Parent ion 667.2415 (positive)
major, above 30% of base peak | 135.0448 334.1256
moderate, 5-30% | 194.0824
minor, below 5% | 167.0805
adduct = [2M+H]+
neutral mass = 333.1176
formula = C18H17F2NO3
name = 5-(2,5-difluorophenyl)-1-(2-methoxybenzoyl)pyrrolidin-3-ol
smiles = COc1ccccc1C(=O)N1CC(O)CC1c1cc(F)ccc1F
instrument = Bruker timsTOF Pro 2
collision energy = 20/40/60 eV combined
ccs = 233.4
